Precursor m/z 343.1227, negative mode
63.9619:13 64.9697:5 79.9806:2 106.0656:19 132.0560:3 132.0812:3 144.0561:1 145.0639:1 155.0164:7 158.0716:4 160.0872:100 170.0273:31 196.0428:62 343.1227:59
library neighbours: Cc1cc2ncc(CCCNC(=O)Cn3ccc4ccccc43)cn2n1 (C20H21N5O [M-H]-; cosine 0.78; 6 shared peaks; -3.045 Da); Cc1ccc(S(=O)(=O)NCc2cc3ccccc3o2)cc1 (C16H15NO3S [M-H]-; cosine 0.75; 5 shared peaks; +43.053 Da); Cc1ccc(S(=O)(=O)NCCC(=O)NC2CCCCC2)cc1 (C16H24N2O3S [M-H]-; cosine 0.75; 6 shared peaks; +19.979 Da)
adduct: [M-H]-
formula: C17H20N4O2S
fragments: 196.0428 C9H10NO2S-, 170.0273 C7H8NO2S-, 160.0872 C9H10N3-, 158.0716 C9H8N3-, 155.0164 C7H7O2S-, 132.0560 C7H6N3-, 64.9697 HO2S-, 63.9619 O2S-
smiles: c1(S(=O)(=O)NCCCc2cnc3cc(C)nn3c2)cccc(C)c1
instrument: Orbitrap ID-X
collision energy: stepped or merged NCE 20/30/60
